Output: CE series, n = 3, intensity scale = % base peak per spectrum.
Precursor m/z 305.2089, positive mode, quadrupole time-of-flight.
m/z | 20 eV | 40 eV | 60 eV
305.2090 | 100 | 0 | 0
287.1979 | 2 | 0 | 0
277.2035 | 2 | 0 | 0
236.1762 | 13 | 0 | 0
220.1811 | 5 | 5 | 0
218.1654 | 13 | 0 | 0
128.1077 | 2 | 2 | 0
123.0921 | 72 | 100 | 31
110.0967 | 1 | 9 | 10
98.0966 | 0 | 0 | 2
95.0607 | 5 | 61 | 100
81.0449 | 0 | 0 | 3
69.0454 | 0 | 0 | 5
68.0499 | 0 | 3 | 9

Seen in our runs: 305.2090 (C15H25N6O+) tops the low-energy scan, 95.0607 (C5H7N2+) tops the high-energy scan.
{"adduct": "[M+H]+", "formula": "C15H24N6O", "smiles": "CCn1cc(CCN2CCCC(O)(Cn3ccnn3)C2)cn1"}
